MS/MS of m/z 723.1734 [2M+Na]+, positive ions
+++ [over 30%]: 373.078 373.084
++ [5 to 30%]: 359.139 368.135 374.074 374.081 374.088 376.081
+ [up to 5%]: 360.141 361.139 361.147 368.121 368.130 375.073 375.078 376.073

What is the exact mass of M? 350.0912
What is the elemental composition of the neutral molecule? C14H17F3N2O3S
Instrument: Bruker timsTOF Pro 2
Collision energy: 40 eV
CCS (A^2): 256.5
